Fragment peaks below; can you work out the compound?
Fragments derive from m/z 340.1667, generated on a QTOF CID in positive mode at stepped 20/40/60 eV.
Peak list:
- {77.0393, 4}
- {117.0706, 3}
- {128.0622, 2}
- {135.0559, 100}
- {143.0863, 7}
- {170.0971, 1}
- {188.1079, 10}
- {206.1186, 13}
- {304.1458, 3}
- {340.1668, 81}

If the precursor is [M+H]+, then M = 340.1667 - 1.0073 = 339.1594 Da.
Filtering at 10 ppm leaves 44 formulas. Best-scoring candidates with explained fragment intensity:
C16H22FN3O4 0.0 ppm, 98%
C19H21N3O3 +3.3 ppm, 98%
C13H22N7O2P +6.4 ppm, 100%
Tie-break: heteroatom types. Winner C19H21N3O3 (+3.3 ppm, RDBE 11); runner-up C13H22N7O2P needs more element kinds.
Which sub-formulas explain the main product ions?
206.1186 C12H16NO2+, loss of C7H6N2O
188.1079 C12H14NO+, loss of C7H8N2O2
143.0863 C11H11+, loss of C8H11N3O3
135.0559 C7H7N2O+, loss of C12H15NO2
77.0393 C6H5+, loss of C13H17N3O3; phenyl
Fragment-to-structure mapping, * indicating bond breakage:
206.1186 *N1CCC(c2ccccc2C(=O)O)CC1
135.0559 *C(=O)c1n[nH]c2c1CCC2
77.0393 *c1ccccc1*
The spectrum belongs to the C19H21N3O3 compound c1(C2CCN(C(=O)c3n[nH]c4c3CCC4)CC2)ccccc1C(=O)O.
